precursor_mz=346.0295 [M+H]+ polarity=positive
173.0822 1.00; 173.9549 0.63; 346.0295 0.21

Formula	C14H12BrN5O
Groups	nitrile, pyridine, pyrrolidine, aryl bromide
Smiles	N#Cc1nccnc1N1CCC(Oc2ccncc2Br)C1
Instrument	Orbitrap ID-X
Collision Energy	15% (normalized)
